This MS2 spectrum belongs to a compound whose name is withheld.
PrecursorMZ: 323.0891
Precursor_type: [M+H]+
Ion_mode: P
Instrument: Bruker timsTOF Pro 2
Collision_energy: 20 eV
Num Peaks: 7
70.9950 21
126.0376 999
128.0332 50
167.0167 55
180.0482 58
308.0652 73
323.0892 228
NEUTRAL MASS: 322.0810
PRECURSOR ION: C15H19N2O2S2+
FRAGMENTS: 308.0652 C14H16N2O2S2+; 180.0482 C9H10NOS+; 126.0376 C6H8NS+
NEUTRAL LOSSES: CH3 (a methyl radical) to 308.0652
FORMULA: C15H18N2O2S2
RDBE: 8
GROUPS: amide, benzene ring, thiazole
SMILES: CCc1nc(CN(C)C(=O)c2ccc(S(C)=O)cc2)cs1
NAME: N-[(2-ethyl-1,3-thiazol-4-yl)methyl]-4-methanesulfinyl-N-methylbenzamide
